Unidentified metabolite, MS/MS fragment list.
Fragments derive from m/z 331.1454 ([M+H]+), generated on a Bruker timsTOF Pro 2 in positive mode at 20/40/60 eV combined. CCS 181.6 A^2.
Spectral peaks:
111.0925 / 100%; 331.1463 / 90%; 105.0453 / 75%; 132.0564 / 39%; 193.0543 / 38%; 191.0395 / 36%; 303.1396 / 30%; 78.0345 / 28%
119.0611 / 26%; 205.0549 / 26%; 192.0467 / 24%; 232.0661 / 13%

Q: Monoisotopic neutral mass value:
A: 330.1375
Q: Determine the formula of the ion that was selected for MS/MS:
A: C14H19N8S+
Q: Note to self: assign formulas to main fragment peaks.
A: 205.0549 C9H9N4S+, 193.0543 C8H9N4S+, 192.0467 C8H8N4S+, 191.0395 C8H7N4S+, 78.0345 C5H4N+
Q: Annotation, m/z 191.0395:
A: C8H7N4S+
Q: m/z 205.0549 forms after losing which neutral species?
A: C5H10N4
Q: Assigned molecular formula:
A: C14H18N8S
Q: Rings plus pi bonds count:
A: 10
Q: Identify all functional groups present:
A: thioether, pyridine
Q: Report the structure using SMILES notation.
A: C(CC)Cn1nnnc1CSc1nnc(-c2cccnc2)n1C
Q: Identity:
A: 3-(5-{[(1-butyl-1H-1,2,3,4-tetrazol-5-yl)methyl]sulfanyl}-4-methyl-4H-1,2,4-triazol-3-yl)pyridine
